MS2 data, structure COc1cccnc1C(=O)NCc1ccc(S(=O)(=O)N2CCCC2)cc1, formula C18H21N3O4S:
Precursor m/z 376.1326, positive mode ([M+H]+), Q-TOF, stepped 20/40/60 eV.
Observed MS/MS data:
mz,intensity,formula
78.035,384,C5H4N+
108.045,213,C6H6NO+
118.066,90,C8H8N+
136.040,309,C7H6NO2+
160.113,999,
376.134,859,C18H22N3O4S+
